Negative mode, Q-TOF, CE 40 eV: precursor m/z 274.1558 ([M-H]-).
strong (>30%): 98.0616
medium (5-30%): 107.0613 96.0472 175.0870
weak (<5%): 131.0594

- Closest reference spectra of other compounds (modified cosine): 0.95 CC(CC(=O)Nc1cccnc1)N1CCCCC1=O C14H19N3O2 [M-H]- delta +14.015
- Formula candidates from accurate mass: C15H21N3O2 (-1.1 ppm), C8H21N9S (-3.6 ppm), C8H18FN9O (+4.5 ppm), C12H22FN3O3 (-5.2 ppm); 10 CHNOPSFCl formulas within 10 ppm
- Which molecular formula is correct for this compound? C15H21N3O2
- Major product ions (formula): 107.0613 C6H7N2-, 98.0616 C5H8NO-, 96.0472 C5H6NO-
- Title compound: N-(2-methylpyridin-3-yl)-3-(2-oxopiperidin-1-yl)butanamide
- Compound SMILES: Cc1ncccc1NC(=O)CC(C)N1CCCCC1=O
